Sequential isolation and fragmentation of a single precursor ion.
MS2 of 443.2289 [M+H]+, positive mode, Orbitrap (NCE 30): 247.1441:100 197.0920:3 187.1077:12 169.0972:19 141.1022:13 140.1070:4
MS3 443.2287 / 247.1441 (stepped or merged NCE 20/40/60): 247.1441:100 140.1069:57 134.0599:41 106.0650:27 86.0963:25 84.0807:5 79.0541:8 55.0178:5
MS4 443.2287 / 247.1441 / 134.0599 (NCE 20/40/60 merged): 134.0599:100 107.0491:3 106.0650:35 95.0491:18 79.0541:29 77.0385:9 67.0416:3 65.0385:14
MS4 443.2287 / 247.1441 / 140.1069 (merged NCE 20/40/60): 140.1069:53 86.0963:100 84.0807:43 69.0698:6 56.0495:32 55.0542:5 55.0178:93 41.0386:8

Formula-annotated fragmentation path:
C23H31N4O5+, minus C9H12N2O3 gives C14H19N2O2+, minus C6H11NO gives C8H8NO+
C23H31N4O5+, minus C9H12N2O3 gives C14H19N2O2+, minus C6H5NO gives C8H14NO+
1. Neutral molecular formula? C23H30N4O5
2. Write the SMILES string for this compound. O=C1NC(CC)(CC)C(=O)N1CC(=O)N1CC(C(=O)N2CCCCC2)Oc2ccccc21
